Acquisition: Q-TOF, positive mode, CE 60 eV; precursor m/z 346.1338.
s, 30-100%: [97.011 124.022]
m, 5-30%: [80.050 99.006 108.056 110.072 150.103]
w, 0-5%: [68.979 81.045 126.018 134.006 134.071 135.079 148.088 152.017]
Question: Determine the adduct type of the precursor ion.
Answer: [M+H]+
Question: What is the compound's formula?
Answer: C16H19N5O2S
Question: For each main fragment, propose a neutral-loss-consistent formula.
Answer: 150.103 C8H12N3+, 124.022 C6H6NS+, 108.056 C5H6N3+
Question: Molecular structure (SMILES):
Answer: Cn1ccc(N2CCCC(NC(=O)c3scnc3C3CC3)C2=O)n1
